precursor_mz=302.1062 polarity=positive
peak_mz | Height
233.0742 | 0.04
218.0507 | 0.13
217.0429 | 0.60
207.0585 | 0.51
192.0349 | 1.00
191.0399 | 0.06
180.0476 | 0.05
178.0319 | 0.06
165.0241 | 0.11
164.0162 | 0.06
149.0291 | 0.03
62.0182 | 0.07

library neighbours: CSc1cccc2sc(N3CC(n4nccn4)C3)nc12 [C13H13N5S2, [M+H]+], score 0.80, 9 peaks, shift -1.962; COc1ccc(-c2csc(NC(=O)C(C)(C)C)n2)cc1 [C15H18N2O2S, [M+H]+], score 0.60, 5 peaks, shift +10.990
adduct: [M+H]+
formula: C14H15N5OS
precursor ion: C14H16N5OS+
fragments: 217.0429 C11H9N2OS+, 207.0585 C10H11N2OS+, 164.0162 C8H6NOS+
groups: methoxy; benzene ring; thiazole
name: 4-methoxy-7-methyl-2-[3-(2H-1,2,3-triazol-2-yl)azetidin-1-yl]-1,3-benzothiazole
smiles: COc1ccc(C)c2sc(N3CC(n4nccn4)C3)nc12
instrument: Orbitrap ID-X
collision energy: NCE 60
